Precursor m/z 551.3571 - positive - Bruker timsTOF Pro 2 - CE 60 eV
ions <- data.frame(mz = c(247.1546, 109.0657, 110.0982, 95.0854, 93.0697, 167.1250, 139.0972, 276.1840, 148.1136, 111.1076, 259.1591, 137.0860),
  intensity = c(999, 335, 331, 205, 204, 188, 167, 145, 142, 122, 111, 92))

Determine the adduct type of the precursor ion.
[2M+H]+
Neutral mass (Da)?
275.1746
Formula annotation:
C14H21N5O
Precursor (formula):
C28H43N10O2+
IHD?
7
Structural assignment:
O=C(C1NCC12CCCC2)N1CCCn2nncc2C1
Identify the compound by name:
1-{4H,5H,6H,7H,8H-[1,2,3]triazolo[1,5-a][1,4]diazepine-5-carbonyl}-2-azaspiro[3.4]octane
